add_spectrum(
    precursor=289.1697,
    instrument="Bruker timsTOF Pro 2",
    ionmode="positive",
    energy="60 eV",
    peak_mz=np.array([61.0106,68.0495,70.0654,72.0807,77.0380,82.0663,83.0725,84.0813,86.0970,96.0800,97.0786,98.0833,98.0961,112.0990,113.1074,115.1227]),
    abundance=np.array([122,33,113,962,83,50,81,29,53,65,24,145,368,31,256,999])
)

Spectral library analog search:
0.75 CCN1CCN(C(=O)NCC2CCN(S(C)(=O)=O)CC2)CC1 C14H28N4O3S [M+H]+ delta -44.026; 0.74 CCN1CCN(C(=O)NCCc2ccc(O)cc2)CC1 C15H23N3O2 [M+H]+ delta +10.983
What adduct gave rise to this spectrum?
[M+H]+
Neutral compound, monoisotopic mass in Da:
288.1620
Which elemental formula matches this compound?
C12H24N4O2S
What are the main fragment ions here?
115.1227 C6H15N2+; 98.0961 C6H12N+; 72.0807 C4H10N+
Structure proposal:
CSCCC(NC(N)=O)C(=O)N1CCN(C)CC1C
